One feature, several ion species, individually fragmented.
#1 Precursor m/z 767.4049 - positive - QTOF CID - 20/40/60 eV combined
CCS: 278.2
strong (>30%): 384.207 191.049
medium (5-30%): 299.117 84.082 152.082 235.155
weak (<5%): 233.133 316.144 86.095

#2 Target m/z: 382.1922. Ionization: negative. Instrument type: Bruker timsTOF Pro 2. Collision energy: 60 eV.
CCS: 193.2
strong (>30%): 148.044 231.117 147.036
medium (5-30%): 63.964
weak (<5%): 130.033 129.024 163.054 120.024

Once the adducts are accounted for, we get 383.1988 from 767.4049 as [2M+H]+, 383.1995 from 382.1922 as [M-H]-.
1. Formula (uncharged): C17H29N5O3S
2. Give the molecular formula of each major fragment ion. from the [M-H]- precursor, 231.117 C10H19N2O2S-, 148.044 C5H10NO2S-, 63.964 O2S-
3. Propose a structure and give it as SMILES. CCCn1cc(NC(=O)N2CCCC(S(=O)(=O)NC3CCCC3)C2)cn1
